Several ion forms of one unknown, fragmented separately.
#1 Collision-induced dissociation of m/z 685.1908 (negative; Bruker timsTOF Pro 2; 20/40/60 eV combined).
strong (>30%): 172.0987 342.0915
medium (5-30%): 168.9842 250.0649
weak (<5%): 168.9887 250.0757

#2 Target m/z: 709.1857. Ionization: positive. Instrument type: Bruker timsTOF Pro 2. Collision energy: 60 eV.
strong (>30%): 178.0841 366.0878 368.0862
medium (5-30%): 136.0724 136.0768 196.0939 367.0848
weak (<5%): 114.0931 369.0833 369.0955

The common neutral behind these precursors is 343.0990 from 685.1908 as [2M-H]-; 343.0982 from 709.1857 as [2M+Na]+.
{"formula": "C16H19ClFNO4", "fragments": "from the [2M-H]- precursor, 342.0915 C16H18ClFNO4-, 172.0987 C8H14NO3-", "smiles": "O=C(O)CCN(CC1CCCO1)C(=O)Cc1c(F)cccc1Cl"}
